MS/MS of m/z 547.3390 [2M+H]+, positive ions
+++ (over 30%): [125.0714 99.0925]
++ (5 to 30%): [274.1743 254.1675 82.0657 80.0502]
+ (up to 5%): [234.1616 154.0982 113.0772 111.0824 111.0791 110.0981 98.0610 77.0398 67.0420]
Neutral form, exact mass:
273.1653
What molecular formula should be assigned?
C13H21F2N3O
For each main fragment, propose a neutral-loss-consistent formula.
125.0714 C6H9N2O+; 110.0981 C7H12N+; 99.0925 C5H11N2+; 82.0657 C5H8N+
Which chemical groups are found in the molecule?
secondary amine; urea; piperazine; pyrrolidine
Structure, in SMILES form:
O=C(NCCC1CCCC1(F)F)N1CC2CC1CN2
Which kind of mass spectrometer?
Bruker timsTOF Pro 2
CE:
60 eV
Collision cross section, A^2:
229.8
